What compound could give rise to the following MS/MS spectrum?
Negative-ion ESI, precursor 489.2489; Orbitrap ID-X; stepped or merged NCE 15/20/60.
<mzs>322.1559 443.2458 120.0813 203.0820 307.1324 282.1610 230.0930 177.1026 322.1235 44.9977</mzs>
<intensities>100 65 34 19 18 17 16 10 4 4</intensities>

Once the [M+HCOO]- adduct is accounted for, M = 489.2489 - 44.9982 = 444.2507 Da.
Mass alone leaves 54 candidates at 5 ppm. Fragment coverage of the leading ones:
C20H29FN10O -0.6 ppm, 77%
C25H31F3N4 +1.4 ppm, 77%
C23H28N10 +1.9 ppm, 77%
C17H30F2N10O2 -3.2 ppm, 98%
C27H32N4O2 -4.1 ppm, 98%
Candidate C27H32N4O2 preferred (-4.1 ppm, RDBE 14); candidates such as C17H30F2N10O2 achieve the same coverage only with more heteroatom kinds.
Going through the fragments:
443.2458 C27H31N4O2-, loss of formic acid from the adduct (CH2O2)
322.1559 C19H20N3O2-, loss of C9H13NO2
282.1610 C17H20N3O-, loss of C11H13NO3
203.0820 C11H11N2O2-, loss of C17H22N2O2
120.0813 C8H10N-, loss of C20H23N3O4
Fragment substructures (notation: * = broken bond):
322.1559 *C(=O)Cn1c(C(C)C)nc2c(c1=O)CN(Cc1ccccc1)CC2
282.1610 *n1c(C(C)C)nc2c(c1=O)CN(Cc1ccccc1)CC2
120.0813 *Nc1ccc(C)c(C)c1
Verdict: Cc1ccc(NC(=O)Cn2c(C(C)C)nc3c(c2=O)CN(Cc2ccccc2)CC3)cc1C (formula C27H32N4O2).
